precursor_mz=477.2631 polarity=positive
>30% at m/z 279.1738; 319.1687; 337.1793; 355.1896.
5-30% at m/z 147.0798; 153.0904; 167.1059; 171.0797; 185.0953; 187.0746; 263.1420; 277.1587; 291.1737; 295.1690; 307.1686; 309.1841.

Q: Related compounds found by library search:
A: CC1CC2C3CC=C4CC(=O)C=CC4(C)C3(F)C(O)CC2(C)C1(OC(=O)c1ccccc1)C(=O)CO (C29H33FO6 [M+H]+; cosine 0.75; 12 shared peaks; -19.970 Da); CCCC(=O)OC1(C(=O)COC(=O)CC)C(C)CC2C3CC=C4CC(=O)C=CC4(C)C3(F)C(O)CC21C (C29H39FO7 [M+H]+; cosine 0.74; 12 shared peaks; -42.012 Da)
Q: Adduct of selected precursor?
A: [M+H]+
Q: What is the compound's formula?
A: C27H37FO6
Q: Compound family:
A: Hydroxysteroids
Q: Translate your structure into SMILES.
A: CCCCC(=O)OC1(C(=O)CO)C(C)CC2C3CCC4=CC(=O)C=CC4(C)C3(F)C(O)CC21C
Q: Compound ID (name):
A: Betamethasone valerate
Q: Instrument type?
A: Orbitrap ID-X
Q: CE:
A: NCE 15%
